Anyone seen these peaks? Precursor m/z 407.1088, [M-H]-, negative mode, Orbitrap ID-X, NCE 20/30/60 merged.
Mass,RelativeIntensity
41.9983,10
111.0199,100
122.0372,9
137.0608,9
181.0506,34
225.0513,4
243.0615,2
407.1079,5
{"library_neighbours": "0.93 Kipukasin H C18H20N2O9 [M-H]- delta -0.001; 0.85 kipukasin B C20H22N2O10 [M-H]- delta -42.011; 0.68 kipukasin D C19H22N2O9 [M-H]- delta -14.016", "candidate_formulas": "C10H23F2N6O5PS (+1.1 ppm), C20H17FN6OS (-1.9 ppm), C18H20N2O9 (-2.0 ppm); 100 CHNOPSFCl formulas within 5 ppm", "formula": "C18H20N2O9", "class": "Nucleosides, nucleotides, and analogues / Pyrimidine nucleosides", "np_class": "Carbohydrates / Nucleosides", "smiles": "COc1cc(O)cc(C)c1C(=O)OC1C(CO)OC(n2ccc(=O)[nH]c2=O)C1O", "name": "Kipukasin I", "reported_from": "Aspergillus versicolor"}
